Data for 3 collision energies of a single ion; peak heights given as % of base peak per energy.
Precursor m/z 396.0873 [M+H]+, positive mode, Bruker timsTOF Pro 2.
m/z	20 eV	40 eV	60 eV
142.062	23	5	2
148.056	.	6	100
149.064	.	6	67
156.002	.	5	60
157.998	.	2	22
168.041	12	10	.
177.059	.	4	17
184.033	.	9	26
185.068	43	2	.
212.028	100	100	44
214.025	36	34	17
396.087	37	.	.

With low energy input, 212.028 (C10H8ClFNO+) is the prominent product ion; with high energy input, 148.056 (C9H7FN+) is.
1. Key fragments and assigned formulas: 212.028 C10H8ClFNO+, 184.033 C9H8ClFN+, 156.002 C7H4ClFN+, 149.064 C9H8FN+, 148.056 C9H7FN+, 142.062 C5H8N3O2+
2. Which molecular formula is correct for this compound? C16H15ClFN5O4
3. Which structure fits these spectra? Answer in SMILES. O=C1NC(=O)C2(CN(C(=O)NC3CC(=O)N(c4ccc(Cl)c(F)c4)C3)C2)N1
